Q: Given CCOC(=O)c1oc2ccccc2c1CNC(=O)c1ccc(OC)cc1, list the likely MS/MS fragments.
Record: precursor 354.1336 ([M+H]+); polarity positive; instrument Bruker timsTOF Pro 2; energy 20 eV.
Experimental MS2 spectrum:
mz <- c(135.045, 175.040, 203.071, 337.108, 354.135)
int <- c(100, 15, 27, 2, 8)
Ion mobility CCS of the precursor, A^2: 187.8
